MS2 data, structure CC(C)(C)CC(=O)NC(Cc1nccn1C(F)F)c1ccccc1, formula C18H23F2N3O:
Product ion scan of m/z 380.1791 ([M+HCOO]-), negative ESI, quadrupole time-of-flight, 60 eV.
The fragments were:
High (above 30% of base peak): m/z 81.046 186.104
Mid (5-30%): m/z 80.036 91.031 169.076
CCS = 186.2
